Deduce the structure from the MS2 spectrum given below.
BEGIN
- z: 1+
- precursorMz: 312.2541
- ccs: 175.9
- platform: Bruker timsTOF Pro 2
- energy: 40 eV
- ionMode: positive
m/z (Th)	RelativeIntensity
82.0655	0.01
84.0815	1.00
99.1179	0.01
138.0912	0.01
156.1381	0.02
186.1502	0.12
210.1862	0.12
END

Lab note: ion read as [M+H]+, so M = 312.2541 - 1.0073 = 311.2468 Da.
At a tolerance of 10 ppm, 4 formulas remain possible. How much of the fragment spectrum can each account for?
C18H33NO3 +2.5 ppm, 100%
C16H30FN5 -5.5 ppm, 91%
C11H30FN7O2 +7.5 ppm, 1%
C13H31F2N5O -9.1 ppm, 1%
In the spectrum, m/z 186.1502 is attributed to C10H20NO2+ from C18H33NO3, which C16H30FN5 cannot reproduce.
Fragment-based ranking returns C18H33NO3; error = +2.5 ppm, RDBE = 3.
With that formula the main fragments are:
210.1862 C13H24NO+, loss of C5H10O2
186.1502 C10H20NO2+, loss of C8H14O
84.0815 C5H10N+, loss of C13H24O3; tetrahydropyridinium (piperidine type)
Which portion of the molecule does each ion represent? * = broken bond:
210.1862 *C1CCN(C(=O)C(CCC)CCC)CC1
186.1502 *N1CCC(OCC2CCCO2)CC1
84.0815 *C1CCN(*)CC1
ID: CCCC(CCC)C(=O)N1CCC(OCC2CCCO2)CC1  FORMULA: C18H33NO3
Some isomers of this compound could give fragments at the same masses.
